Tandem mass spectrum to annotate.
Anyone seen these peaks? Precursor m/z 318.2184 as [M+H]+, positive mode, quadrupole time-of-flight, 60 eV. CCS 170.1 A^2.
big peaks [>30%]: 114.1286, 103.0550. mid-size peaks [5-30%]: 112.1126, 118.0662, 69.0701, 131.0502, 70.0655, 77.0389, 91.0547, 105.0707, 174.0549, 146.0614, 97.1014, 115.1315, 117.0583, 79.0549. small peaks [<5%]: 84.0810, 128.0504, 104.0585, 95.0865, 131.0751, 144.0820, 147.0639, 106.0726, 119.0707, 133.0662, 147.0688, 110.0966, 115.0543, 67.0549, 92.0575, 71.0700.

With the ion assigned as [M+H]+, the free molecule has mass 318.2184 - 1.0073 = 317.2111.
Searched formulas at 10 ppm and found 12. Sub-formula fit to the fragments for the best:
C18H27N3O2 +2.5 ppm, 88%
C11H24FN9O +7.4 ppm, 65%
C13H25F2N7 -8.9 ppm, 60%
C18H27N3O2 was retained as the molecular formula: +2.5 ppm, RDBE 7, best fragment agreement.
Here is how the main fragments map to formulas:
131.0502 C9H7O+, loss of C9H21N3O
118.0662 C8H8N+, loss of C10H20N2O2
114.1286 C7H16N+, loss of C11H12N2O2
112.1126 C7H14N+, loss of C11H14N2O2
103.0550 C8H7+, loss of C10H21N3O2
91.0547 C7H7+, loss of C11H21N3O2; benzyl/tropylium
77.0389 C6H5+, loss of C12H23N3O2; phenyl
70.0655 C4H8N+, loss of C14H20N2O2
69.0701 C5H9+, loss of C13H19N3O2
Substructures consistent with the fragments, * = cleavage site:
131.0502 *CCc1cccc(C(*)=O)c1
118.0662 *NCCc1cccc(*)c1
114.1286 *N1CCC(C)CC1C
112.1126 *N1CCC(C)CC1C
Answer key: 2,4-dimethyl-N-{2-[3-(methylcarbamoyl)phenyl]ethyl}piperidine-1-carboxamide (C18H27N3O2); SMILES CNC(=O)c1cccc(CCNC(=O)N2CCC(C)CC2C)c1
